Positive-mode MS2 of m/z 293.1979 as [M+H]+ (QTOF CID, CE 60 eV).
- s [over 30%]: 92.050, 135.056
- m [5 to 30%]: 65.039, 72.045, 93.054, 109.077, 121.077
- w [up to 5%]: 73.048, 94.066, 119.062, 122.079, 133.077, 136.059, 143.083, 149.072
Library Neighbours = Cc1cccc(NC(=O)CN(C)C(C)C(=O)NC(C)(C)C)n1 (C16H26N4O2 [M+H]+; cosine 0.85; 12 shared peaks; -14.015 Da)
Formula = C15H24N4O2
Smiles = CCN(C(=O)N(C)CC(=O)Nc1cccc(C)n1)C(C)C
Name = 2-{[ethyl(propan-2-yl)carbamoyl](methyl)amino}-N-(6-methylpyridin-2-yl)acetamide
